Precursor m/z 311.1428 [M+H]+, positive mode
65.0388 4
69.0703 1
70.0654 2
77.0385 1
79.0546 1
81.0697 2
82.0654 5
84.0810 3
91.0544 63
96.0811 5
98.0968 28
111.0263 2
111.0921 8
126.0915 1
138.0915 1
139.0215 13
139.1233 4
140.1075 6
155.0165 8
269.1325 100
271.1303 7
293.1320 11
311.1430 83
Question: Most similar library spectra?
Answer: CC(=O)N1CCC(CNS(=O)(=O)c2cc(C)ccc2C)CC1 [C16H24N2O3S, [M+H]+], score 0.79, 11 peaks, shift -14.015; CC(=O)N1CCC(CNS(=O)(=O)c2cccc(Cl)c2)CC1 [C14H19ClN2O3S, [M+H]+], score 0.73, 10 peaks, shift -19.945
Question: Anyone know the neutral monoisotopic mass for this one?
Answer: 310.1351
Question: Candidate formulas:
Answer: C15H22N2O3S (+1.3 ppm), C14H24ClFO4 (+2.6 ppm), C12H20F6O2 (-4.0 ppm); 38 CHNOPSFCl formulas within 10 ppm
Question: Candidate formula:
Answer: C15H22N2O3S
Question: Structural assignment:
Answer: CC(=O)N1CCCC(CNS(=O)(=O)c2ccc(C)cc2)C1
Question: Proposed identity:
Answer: N-[(1-acetylpiperidin-3-yl)methyl]-4-methylbenzene-1-sulfonamide
Question: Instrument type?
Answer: Bruker timsTOF Pro 2
Question: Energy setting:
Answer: 20/40/60 eV combined
Question: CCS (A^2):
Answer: 169.7
